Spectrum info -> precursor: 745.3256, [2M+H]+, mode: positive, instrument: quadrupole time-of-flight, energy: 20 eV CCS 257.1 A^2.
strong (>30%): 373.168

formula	C19H21FN4O3
